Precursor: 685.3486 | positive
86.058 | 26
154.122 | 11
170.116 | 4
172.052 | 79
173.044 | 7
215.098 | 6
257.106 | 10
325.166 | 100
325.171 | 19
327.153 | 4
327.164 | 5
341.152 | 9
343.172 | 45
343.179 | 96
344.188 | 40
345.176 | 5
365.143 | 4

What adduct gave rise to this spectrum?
[2M+H]+
Molecular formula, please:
C18H22N4O3
Peak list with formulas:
325.166 C18H21N4O2+, 172.052 C9H6N3O+, 86.058 C4H8NO+
Give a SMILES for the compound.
O=C(c1ccc(-c2ncn[nH]2)cc1)N1CCOCC1C1CCCC1O
Which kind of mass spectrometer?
Bruker timsTOF Pro 2
Collision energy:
40 eV
CCS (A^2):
263.0
